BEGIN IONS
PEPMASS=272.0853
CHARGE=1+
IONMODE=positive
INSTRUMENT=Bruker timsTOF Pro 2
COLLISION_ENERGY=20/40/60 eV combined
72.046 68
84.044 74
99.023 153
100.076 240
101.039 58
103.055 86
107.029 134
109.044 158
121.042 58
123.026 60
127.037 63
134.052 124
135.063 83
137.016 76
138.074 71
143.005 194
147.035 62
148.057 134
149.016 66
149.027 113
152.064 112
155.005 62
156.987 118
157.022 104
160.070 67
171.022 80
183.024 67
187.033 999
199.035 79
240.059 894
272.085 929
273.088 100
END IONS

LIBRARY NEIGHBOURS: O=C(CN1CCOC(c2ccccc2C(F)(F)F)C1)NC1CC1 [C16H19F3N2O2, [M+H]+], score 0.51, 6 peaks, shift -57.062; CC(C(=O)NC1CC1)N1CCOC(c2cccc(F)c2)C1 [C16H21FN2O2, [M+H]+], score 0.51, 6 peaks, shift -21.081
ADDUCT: [M+H-CH3OH]+
CANDIDATE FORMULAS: C14H19ClFNO3 (+1.6 ppm), C10H18ClN7S (+3.1 ppm), C20H14FNO (-5.6 ppm), C11H23ClFNO3S (-9.5 ppm); 45 CHNOPSFCl formulas within 10 ppm
FORMULA: C14H19ClFNO3
FRAGMENTS: 240.059 C12H12ClFNO+; 187.033 C9H9ClFO+; 143.005 C7H5ClF+; 109.044 C7H6F+; 100.076 C5H10NO+
RDBE: 5
GROUPS: methoxy, tertiary amine, benzene ring, morpholine, aryl fluoride, aryl chloride
NAME: 2-(2-chloro-4-fluorophenyl)-4-(2,2-dimethoxyethyl)morpholine
SMILES: COC(CN1CCOC(c2ccc(F)cc2Cl)C1)OC
